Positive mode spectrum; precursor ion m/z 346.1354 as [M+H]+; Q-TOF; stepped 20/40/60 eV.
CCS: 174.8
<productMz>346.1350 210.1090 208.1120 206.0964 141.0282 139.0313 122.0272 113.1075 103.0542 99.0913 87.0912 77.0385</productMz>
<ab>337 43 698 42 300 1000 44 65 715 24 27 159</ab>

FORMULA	C15H24ClN3O2S
SMILES	c1(Cl)ccc(C(C)N2CCN(CCNS(C)(=O)=O)CC2)cc1
